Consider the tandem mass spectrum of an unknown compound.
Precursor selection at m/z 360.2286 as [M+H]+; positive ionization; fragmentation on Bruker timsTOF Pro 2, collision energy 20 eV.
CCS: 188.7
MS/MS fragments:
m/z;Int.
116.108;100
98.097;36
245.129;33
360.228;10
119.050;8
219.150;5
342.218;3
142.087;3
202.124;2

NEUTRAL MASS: 359.2209
FORMULA: C20H29N3O3
RDBE: 8
SMILES: Cc1ccc(C(=O)N2CCC(NC(=O)N3CCCC(C)(O)C3)CC2)cc1
